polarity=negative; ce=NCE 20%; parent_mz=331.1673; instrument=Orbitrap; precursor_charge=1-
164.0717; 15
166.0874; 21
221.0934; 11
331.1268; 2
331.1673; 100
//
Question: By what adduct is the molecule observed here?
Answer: [M-H]-
Question: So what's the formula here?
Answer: C18H24N2O4
Question: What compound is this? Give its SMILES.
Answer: CCOC(=O)c1cccc(NC(=O)CNC(=O)C2CCCCC2)c1
